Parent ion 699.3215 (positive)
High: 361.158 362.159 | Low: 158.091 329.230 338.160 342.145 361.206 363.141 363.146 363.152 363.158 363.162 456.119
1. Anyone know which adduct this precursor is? [2M+Na]+
2. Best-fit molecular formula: C17H26N2O3S
3. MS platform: Bruker timsTOF Pro 2
4. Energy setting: 20 eV
5. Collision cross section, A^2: 250.9
